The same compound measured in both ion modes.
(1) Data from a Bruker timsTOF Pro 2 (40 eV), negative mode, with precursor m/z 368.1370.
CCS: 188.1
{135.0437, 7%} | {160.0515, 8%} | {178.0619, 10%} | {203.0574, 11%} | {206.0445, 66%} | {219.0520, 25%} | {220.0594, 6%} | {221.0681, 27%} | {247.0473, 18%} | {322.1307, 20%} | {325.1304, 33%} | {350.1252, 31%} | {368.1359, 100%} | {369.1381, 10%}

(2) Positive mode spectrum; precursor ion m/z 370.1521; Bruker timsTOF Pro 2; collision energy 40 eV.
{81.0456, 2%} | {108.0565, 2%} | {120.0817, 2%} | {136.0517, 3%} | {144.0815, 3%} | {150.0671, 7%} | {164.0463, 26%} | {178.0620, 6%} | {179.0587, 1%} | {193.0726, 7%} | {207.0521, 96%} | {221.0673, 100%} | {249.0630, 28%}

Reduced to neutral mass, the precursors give 369.1443 from 368.1370 as [M-H]-; 369.1448 from 370.1521 as [M+H]+.
{"formula": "C18H19N5O4", "fragments": "from the [M+H]+ precursor, 249.0630 C10H9N4O4+; 221.0673 C9H9N4O3+; 207.0521 C8H7N4O3+; 193.0726 C8H9N4O2+", "smiles": "[nH]1c(=O)c2nc(CCC(=O)Nc3c(C)cccc3C)c(O)nc2n(C)c1=O"}
